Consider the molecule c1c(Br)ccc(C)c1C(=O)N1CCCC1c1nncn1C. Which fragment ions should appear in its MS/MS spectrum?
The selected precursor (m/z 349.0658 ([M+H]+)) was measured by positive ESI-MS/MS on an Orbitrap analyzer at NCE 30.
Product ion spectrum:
strong (>30%): 196.9597
medium (5-30%): 84.0556 266.0178 349.0658
weak (<5%): 280.0084
